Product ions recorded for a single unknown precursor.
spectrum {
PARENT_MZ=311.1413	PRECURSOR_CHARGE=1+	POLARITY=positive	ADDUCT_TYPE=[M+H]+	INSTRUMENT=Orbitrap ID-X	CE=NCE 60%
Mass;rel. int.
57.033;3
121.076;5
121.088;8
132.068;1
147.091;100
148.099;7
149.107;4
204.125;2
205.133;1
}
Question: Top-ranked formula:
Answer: C15H22N2O3S
Question: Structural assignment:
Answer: CC(C)S(=O)(=O)Nc1ccc2c(c1)CCCN2C(=O)CC
